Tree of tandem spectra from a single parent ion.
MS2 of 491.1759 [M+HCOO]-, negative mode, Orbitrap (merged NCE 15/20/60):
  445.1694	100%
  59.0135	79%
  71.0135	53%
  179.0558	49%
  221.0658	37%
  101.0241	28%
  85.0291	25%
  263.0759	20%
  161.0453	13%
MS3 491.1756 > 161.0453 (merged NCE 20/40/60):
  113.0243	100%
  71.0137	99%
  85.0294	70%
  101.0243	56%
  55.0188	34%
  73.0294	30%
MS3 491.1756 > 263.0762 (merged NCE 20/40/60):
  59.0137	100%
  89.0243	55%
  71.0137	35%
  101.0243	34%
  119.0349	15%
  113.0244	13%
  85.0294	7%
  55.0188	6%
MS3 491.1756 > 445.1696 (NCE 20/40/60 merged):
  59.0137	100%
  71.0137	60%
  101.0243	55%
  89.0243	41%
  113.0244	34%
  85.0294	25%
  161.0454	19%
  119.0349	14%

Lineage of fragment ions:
C21H31O13- -(C15H22O8)-> C6H9O5-
C21H31O13- -(C11H16O5)-> C10H15O8-
C21H31O13- -(CH2O2)-> C20H29O11-
Elemental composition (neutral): C20H30O11
Predicted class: Organooxygen compounds / Carbohydrates and carbohydrate conjugates
Structure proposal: OCC1OC(OC2C(OCCc3ccccc3)OC(CO)C(O)C2O)C(O)C(O)C1O
Compound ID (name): Phenethyl sophoroside
